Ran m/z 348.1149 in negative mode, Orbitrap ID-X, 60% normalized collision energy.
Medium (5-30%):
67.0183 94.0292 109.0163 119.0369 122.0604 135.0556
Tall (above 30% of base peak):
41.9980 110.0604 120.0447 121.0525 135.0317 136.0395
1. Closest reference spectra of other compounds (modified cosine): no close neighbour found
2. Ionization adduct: [M-H]-
3. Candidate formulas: C13H26Cl2FNO4 (-0.3 ppm), C10H22F2N3O6P (+2.1 ppm), C15H16F5N3O (+2.4 ppm), C15H19N5O3S (+3.8 ppm), C17H17F2N3O3 (-4.6 ppm); 43 CHNOPSFCl formulas within 5 ppm
4. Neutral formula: C17H17F2N3O3
5. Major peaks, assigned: 135.0317 C7H5NO2-, 121.0525 C7H7NO-, 120.0447 C7H6NO-, 110.0604 C6H8NO-, 41.9980 CNO-
6. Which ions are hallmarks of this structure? 41.9980 = cyanate
7. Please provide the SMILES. CC(C(=O)Nc1cccc(OC(F)F)c1)n1nc2c(cc1=O)CCC2
